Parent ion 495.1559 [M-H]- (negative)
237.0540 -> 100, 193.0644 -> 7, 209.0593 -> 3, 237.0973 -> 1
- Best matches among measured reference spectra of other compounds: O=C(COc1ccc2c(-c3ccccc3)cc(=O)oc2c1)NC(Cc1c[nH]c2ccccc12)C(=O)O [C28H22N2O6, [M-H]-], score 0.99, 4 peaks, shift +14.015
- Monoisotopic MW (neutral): 496.1634
- What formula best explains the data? C29H24N2O6
- What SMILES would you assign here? CC(Oc1ccc2c(-c3ccccc3)cc(=O)oc2c1)C(=O)NC(Cc1c[nH]c2ccccc12)C(=O)O
- Which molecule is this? EiM07-19711
- MS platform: Orbitrap ID-X
- CE: NCE 60%
